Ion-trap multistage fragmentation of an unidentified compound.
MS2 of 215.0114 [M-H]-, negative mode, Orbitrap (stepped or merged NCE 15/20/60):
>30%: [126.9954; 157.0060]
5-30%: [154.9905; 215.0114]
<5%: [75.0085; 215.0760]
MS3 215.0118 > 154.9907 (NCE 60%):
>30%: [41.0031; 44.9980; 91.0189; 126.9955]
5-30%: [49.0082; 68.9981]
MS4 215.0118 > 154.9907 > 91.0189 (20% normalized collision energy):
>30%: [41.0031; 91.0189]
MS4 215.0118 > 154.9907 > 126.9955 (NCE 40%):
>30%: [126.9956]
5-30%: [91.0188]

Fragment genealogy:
C9H8ClO4- -(C2H4O2)-> C7H4ClO2- -(CHClO)-> C6H3O-
C9H8ClO4- -(C2H4O2)-> C7H4ClO2- -(CO)-> C6H4ClO-
Molecular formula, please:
C9H9ClO4
Structure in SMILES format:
C(=O)(O)COc1ccc(Cl)cc1CO
Compound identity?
Cloxyfonac
